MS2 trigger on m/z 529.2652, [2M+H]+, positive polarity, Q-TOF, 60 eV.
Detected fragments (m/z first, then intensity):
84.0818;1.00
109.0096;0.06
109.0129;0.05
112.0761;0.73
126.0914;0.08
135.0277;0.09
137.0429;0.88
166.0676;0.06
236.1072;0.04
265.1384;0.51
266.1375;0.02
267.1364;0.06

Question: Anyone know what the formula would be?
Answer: C14H20N2OS
Question: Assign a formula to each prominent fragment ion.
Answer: 137.0429 C8H9S+, 112.0761 C6H10NO+, 84.0818 C5H10N+
Question: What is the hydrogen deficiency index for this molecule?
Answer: 6
Question: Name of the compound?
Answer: (3R)-N-[2-(phenylsulfanyl)ethyl]piperidine-3-carboxamide
Question: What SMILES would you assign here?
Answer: O=C(NCCSc1ccccc1)C1CCCNC1
